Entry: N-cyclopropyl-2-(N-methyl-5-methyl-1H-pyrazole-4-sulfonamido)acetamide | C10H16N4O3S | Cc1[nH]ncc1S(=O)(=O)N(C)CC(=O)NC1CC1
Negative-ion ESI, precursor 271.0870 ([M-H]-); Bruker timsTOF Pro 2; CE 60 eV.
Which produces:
- 144.000 | 3 = C4H4N2O2S-
- 96.036 | 4
- 96.033 | 21 = C4H4N2O-
- 81.046 | 48 = C4H5N2-
- 80.037 | 100
- 65.014 | 7 = C3HN2-
